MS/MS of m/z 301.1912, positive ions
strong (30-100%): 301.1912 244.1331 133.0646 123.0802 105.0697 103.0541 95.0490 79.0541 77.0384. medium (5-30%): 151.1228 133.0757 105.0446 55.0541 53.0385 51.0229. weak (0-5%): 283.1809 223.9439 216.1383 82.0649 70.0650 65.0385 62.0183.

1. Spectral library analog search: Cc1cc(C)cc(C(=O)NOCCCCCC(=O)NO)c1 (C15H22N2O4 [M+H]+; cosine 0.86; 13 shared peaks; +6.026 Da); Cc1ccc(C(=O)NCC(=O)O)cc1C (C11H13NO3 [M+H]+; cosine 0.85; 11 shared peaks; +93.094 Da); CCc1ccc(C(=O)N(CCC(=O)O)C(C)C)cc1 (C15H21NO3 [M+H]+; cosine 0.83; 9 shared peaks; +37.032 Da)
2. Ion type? [M+H]+
3. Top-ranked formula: C18H24N2O2
4. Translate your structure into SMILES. Cc1cc(C)cc(C(=O)N2CCCC(C(=O)NC3CC3)C2)c1
5. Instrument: Orbitrap ID-X, MSn scans merged into one pseudo-MS2
6. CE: stepped or merged NCE 20/30/40/60
